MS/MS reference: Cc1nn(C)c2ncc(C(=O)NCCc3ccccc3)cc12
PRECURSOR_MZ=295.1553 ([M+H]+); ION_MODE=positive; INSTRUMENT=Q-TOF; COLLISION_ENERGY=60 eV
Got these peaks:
147.079	100
146.072	42
77.039	16
78.034	14
119.061	13
79.042	9
103.055	9
132.056	9
105.070	9
79.054	8
105.045	8
104.050	7
92.050	6
107.060	5
80.050	5
129.045	5
CCS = 173.2
